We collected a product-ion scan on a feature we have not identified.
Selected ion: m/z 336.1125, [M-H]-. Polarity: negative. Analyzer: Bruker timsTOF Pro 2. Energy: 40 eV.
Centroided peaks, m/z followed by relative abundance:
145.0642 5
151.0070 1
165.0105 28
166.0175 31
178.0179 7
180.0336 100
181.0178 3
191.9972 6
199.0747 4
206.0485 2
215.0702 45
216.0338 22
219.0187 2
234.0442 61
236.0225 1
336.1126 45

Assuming [M-H]-, subtracting the adduct gives 336.1125 + 1.0073 = 337.1198 Da for the neutral.
Note: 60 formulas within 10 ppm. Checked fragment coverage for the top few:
C16H20ClN3O3 +1.4 ppm, 99%
C15H20N3O4P +1.9 ppm, 99%
C14H16FN5O4 +3.4 ppm, 99%
C14H17ClFN7 -6.0 ppm, 100%
Spectrum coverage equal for C16H20ClN3O3 and C14H17ClFN7. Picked C16H20ClN3O3, +1.4 ppm, RDBE 8.
Peak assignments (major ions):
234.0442 C11H9ClN3O-, loss of C5H10O2
216.0338 C11H7ClN3-, loss of C5H12O3
191.9972 C8H3ClN3O-, loss of C8H16O2
180.0336 C8H7ClN3-, loss of C8H12O3
178.0179 C8H5ClN3-, loss of C8H14O3
166.0175 C7H5ClN3-, loss of C9H14O3
Pretty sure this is N-(5-chloro-1-methyl-1H-1,3-benzodiazol-2-yl)-2-[(oxolan-2-yl)methoxy]propanamide, C16H20ClN3O3, SMILES CC(OCC1CCCO1)C(=O)Nc1nc2cc(Cl)ccc2n1C.
